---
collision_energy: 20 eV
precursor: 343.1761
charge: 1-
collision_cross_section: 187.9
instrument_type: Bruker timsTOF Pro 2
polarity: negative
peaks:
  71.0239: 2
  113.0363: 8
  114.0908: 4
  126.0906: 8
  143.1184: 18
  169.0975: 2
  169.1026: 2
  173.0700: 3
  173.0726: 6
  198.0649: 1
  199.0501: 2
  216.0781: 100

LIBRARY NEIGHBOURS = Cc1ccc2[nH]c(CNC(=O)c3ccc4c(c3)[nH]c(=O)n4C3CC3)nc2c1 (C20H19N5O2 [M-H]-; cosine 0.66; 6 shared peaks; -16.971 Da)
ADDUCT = [M-H]-
FORMULA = C18H24N4O3
RDBE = 9
SMILES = CCC(C)NC(=O)CCNC(=O)NCc1cc(-c2ccccc2)no1
